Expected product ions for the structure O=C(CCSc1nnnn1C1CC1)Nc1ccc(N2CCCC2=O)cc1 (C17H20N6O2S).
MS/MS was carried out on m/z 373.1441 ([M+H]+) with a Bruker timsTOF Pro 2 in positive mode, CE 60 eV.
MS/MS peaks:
106.0659 → 67 (C7H8N+); 107.0612 → 164 (C6H7N2+); 121.0769 → 354 (C7H9N2+); 132.0814 → 129 (C9H10N+); 159.0930 → 133 (C10H11N2+); 160.0760 → 203 (C10H10NO+); 175.0874 → 413 (C10H11N2O+); 177.1030 → 999 (C10H13N2O+); 189.1030 → 330 (C11H13N2O+); 203.1194 → 77 (C12H15N2O+); 213.1030 → 259 (C13H13N2O+); 231.1139 → 251 (C13H15N2O2+)
